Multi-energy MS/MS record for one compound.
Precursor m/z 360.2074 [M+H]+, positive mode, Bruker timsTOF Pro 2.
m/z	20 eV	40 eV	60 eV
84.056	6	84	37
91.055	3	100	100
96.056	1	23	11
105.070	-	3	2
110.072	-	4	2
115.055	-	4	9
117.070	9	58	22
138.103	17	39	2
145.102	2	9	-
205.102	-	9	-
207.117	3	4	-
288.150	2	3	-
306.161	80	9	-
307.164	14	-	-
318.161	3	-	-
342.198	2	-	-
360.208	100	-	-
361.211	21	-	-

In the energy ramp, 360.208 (C23H26N3O+) starts as the base peak and 91.055 (C7H7+) ends as it.
formula: C23H25N3O
smiles: O=C(Nc1ccnn1CC1CC1)C(CCc1ccccc1)c1ccccc1
